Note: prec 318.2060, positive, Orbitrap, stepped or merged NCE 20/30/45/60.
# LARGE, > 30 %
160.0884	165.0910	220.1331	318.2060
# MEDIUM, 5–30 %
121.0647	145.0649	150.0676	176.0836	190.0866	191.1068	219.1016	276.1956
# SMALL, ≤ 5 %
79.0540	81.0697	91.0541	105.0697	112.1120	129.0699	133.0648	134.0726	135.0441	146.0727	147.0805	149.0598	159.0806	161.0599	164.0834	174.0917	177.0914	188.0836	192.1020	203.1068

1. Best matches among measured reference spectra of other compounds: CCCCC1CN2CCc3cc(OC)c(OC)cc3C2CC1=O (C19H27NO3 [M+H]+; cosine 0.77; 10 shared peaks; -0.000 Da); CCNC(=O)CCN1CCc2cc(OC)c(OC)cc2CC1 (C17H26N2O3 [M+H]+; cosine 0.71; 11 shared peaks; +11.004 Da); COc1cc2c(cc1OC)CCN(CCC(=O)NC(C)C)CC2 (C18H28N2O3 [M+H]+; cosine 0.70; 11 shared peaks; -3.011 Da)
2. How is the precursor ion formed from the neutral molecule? [M+H]+
3. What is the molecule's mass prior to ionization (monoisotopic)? 317.1991
4. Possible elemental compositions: C19H27NO3 (-1.2 ppm), C12H27N7OS (-3.3 ppm), C16H28FNO4 (-4.8 ppm); 9 CHNOPSFCl formulas within 5 ppm
5. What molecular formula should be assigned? C19H27NO3
6. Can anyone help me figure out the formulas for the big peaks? 220.1331 C13H18NO2+; 191.1068 C12H15O2+; 176.0836 C11H12O2+; 165.0910 C10H13O2+; 160.0884 C11H12O+
7. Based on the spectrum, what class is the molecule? Tetrahydroisoquinolines
8. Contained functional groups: ketone; methoxy; tertiary amine; benzene ring
9. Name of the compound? Tetrabenazine
10. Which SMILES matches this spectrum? COc1cc2c(cc1OC)C1CC(=O)C(CC(C)C)CN1CC2
